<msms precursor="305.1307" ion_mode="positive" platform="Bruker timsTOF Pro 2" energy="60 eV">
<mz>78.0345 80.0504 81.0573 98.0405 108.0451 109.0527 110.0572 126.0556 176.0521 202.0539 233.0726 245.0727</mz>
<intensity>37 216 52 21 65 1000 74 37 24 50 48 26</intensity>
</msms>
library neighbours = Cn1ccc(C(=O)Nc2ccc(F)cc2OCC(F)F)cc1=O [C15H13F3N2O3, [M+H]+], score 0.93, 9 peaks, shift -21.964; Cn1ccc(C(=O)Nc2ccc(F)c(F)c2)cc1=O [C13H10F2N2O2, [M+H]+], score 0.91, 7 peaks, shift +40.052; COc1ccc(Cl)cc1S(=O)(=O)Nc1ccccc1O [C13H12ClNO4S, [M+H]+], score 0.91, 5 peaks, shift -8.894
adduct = [M+H]+
formula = C16H17FN2O3
precursor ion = C16H18FN2O3+
rdbe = 9
smiles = CC(C)Oc1cc(F)ccc1NC(=O)c1ccn(C)c(=O)c1
